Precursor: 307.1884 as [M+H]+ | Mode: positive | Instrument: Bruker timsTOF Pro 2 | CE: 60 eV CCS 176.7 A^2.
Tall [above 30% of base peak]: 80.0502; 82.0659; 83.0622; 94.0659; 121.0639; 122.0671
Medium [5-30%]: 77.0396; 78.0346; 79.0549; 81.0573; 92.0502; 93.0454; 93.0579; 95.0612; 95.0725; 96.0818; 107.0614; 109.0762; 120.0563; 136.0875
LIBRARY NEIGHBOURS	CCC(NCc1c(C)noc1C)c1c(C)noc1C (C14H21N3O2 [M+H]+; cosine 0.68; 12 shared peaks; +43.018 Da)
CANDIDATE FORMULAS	C14H22N6O2 (+2.3 ppm), C13H27ClN4O2 (-3.7 ppm), C19H24F2O (+5.2 ppm), C18H26O4 (-6.5 ppm), C15H31O2PS (+9.4 ppm); 19 CHNOPSFCl formulas within 10 ppm
FORMULA	C14H22N6O2
NAME	4,5,7-trimethyl-N-[(oxan-3-yl)methyl]-4H,7H-[1,2,3,4]tetrazolo[1,5-a]pyrimidine-6-carboxamide
SMILES	N(CC1CCCOC1)C(=O)C1=C(C)N(C)c2nnnn2C1C
